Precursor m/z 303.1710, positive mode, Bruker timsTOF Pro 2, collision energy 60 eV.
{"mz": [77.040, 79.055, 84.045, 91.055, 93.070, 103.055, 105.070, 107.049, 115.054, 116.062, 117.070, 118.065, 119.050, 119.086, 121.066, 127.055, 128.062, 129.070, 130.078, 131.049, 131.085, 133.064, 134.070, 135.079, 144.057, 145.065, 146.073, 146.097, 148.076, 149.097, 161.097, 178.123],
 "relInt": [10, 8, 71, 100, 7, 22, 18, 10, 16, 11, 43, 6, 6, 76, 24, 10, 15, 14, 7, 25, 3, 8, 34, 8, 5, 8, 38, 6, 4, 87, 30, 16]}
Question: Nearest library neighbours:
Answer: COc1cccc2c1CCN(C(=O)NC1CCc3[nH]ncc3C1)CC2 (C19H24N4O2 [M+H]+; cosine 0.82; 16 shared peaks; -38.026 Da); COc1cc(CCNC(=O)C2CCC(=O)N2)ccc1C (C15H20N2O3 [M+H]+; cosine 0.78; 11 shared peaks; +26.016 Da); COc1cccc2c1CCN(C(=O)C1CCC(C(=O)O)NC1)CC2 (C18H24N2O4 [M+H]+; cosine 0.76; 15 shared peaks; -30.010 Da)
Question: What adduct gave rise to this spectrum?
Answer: [M+H]+
Question: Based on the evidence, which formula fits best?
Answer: C17H22N2O3
Question: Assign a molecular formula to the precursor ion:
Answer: C17H23N2O3+
Question: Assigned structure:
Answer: COc1cccc2c1CCN(C(=O)CC1CCC(=O)N1)CC2
